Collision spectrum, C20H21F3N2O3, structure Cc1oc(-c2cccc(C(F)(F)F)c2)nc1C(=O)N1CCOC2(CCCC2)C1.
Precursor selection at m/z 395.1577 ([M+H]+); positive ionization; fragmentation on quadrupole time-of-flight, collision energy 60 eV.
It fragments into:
• 79.0554 26
• 81.0708 32
• 157.0265 43
• 184.0373 1000
• 212.0328 201
• 226.0479 22
• 253.0587 75
• 254.0445 147
